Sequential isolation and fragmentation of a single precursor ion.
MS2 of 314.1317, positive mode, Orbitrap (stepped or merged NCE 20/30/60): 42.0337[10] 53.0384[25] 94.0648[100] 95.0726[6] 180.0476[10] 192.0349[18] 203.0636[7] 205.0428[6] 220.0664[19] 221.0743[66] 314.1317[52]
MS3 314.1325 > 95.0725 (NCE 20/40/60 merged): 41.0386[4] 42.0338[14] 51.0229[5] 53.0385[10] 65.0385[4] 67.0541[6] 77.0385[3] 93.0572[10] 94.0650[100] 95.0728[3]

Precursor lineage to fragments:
C17H20N3OS+ -(C11H11N2OS)-> C6H9N+
Ion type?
[M+H]+
Formula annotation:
C17H19N3OS
Compound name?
3-(2,5-dimethylpyrrol-1-yl)-2-methyl-5,6,7,8-tetrahydro-[1]benzothiolo[2,3-d]pyrimidin-4-one
What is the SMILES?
Cc1ccc(C)n1-n1c(C)nc2sc3c(c2c1=O)CCCC3
